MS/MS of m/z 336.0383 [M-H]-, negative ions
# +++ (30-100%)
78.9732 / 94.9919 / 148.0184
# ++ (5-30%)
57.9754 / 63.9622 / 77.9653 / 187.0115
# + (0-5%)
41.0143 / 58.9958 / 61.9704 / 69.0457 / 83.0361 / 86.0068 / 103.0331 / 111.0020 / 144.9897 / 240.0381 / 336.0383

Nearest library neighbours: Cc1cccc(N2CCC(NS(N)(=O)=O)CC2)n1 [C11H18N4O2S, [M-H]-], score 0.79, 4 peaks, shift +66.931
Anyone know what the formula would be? C8H15N7O2S3
Which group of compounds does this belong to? Azoles / Thiazoles
Structure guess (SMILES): NC(N)=Nc1nc(CSCCC(N)=NS(N)(=O)=O)cs1
Which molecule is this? famotidine
Instrument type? Orbitrap ID-X, MSn scans merged into one pseudo-MS2
Which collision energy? NCE 15/20/40/60 merged
